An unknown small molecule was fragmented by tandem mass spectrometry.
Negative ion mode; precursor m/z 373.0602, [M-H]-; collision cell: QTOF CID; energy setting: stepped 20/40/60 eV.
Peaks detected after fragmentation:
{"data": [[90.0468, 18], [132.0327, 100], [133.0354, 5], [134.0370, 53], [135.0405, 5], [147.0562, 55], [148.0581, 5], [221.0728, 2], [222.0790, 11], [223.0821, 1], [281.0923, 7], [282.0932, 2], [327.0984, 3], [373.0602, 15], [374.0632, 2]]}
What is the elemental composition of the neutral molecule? C16H14N4O5S. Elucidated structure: COc1ccc(-n2nnnc2S(=O)(=O)Cc2cccc(C(=O)O)c2)cc1.
